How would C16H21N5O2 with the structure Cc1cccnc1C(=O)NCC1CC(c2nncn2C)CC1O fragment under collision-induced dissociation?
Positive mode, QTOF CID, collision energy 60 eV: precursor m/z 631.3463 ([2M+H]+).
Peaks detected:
**+++, above 30% of base peak** 162.104 / 298.167
**++, 5-30%** 316.177 / 120.045 / 72.081
